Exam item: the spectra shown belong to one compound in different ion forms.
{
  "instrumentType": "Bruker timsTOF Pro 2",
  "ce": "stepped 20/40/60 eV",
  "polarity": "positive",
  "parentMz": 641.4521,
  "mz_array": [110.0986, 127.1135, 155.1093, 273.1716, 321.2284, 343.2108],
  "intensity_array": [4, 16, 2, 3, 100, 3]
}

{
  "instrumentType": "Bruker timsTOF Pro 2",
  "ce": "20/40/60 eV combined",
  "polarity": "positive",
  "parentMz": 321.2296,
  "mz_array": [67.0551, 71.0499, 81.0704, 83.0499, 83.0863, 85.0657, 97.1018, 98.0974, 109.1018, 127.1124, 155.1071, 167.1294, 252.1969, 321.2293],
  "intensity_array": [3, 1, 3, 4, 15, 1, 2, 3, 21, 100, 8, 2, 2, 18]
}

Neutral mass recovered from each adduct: 320.2224 from 641.4521 as [2M+H]+; 320.2223 from 321.2296 as [M+H]+.
FORMULA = C17H28N4O2
FRAGMENTS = from the [2M+H]+ precursor, 127.1135 C8H15O+, 110.0986 C7H12N+
SMILES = n1cnn(CC2CCCN(C(=O)C(C)(C)C3CCOCC3)C2)c1
